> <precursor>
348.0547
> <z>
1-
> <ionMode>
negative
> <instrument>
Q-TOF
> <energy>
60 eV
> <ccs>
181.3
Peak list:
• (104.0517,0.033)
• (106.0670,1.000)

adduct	[M-H]-
formula	C16H15NO6S
smiles	c1(S(=O)(=O)Nc2ccc(C)cc2)cc2c(c(C(=O)O)c1)OCCO2
